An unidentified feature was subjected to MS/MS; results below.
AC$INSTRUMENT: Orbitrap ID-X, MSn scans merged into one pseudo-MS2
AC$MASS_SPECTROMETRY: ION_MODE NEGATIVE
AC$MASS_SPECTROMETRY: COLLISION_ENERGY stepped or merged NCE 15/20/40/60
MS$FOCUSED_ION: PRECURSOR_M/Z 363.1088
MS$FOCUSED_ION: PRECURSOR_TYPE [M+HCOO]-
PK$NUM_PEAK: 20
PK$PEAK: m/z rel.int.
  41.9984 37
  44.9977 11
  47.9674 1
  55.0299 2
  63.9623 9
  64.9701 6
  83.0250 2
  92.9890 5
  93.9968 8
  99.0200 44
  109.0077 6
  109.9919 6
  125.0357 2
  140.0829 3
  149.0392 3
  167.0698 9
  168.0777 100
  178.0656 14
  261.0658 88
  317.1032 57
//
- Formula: C10H18N6O4S
- Top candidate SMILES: CNS(=O)(=O)N1CCN(C(=O)Cn2ncn(C)c2=O)CC1
